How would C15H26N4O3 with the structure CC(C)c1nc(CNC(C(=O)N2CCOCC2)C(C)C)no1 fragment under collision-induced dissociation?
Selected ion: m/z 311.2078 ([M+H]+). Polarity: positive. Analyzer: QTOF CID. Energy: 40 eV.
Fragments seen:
# >30%
84.081 100.076
# 5-30%
126.103 109.076 196.145 127.087
# <5%
82.065 88.076 99.091 70.065
Ion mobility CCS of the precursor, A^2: 177.1
